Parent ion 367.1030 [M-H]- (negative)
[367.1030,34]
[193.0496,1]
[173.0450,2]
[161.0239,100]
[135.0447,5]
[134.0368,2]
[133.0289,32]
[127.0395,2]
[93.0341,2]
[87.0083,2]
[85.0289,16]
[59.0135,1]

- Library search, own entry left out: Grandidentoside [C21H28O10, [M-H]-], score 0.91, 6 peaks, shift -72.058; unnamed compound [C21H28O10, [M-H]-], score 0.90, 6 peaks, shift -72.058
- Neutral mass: 368.1107
- Best-fit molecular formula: C17H20O9
- Which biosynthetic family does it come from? Shikimates and Phenylpropanoids / Phenylpropanoids (C6-C3) / Cinnamic acids and derivatives
- Which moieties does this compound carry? ester; phenol; alcohol; methoxy; benzene ring
- Molecular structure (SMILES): COC(=O)C1(O)CC(O)C(O)C(OC(=O)C=Cc2ccc(O)c(O)c2)C1
- Known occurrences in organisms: Sinoadina racemosa, Chimarrhis turbinata, Centaurea bracteata and 15 more
- Instrument: Orbitrap ID-X
- Collision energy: merged NCE 20/30/60
